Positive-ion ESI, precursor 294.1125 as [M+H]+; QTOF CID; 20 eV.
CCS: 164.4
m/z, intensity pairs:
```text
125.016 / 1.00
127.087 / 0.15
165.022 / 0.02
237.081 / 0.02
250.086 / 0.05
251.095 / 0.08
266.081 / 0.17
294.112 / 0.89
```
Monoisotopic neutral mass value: 293.1043. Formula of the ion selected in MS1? C13H17ClN5O+. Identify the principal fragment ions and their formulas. 266.081 C11H13ClN5O+, 250.086 C11H13ClN5+, 125.016 C7H6Cl+. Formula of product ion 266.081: C11H13ClN5O+. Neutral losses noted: C2H4 (ethylene) to 266.081. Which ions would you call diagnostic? 125.016 = chlorobenzyl. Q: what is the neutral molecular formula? C13H16ClN5O. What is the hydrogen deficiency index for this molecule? 8. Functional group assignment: aniline nitrogen, benzene ring, aryl chloride. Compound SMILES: Clc1cccc(Cn2nnnc2N2CCCOCC2)c1. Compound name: 4-{1-[(3-chlorophenyl)methyl]-1H-1,2,3,4-tetrazol-5-yl}-1,4-oxazepane.
